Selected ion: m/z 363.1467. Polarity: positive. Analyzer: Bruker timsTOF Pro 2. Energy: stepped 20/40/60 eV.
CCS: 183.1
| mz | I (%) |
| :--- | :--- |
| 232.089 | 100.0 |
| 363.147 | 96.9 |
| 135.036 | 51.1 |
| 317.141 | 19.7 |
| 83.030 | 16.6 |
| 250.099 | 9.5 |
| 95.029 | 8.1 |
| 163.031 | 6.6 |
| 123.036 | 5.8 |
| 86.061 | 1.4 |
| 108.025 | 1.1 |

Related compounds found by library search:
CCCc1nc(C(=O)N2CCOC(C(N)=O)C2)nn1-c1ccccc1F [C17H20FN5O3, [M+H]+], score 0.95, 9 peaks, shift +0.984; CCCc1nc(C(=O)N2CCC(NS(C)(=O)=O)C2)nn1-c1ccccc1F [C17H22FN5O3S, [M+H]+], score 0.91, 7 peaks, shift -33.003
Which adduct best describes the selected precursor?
[M+H]+
Formula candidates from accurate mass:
C17H19FN4O4 (+1.1 ppm), C14H20F2N4O5 (-2.1 ppm), C12H23ClN8OS (-2.7 ppm), C12H28ClFN4OS2 (+4.7 ppm), C14H29ClF2N2S2 (-9.5 ppm); 95 CHNOPSFCl formulas within 10 ppm
Which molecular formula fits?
C17H19FN4O4
Annotated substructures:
carboxylic acid, amide, benzene ring, morpholine, aryl fluoride
Best-matching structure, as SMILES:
c1cccc(-n2nc(C(=O)N3CCOC(C(=O)O)C3)nc2CCC)c1F
Compound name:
4-[1-(2-fluorophenyl)-5-propyl-1H-1,2,4-triazole-3-carbonyl]morpholine-2-carboxylic acid
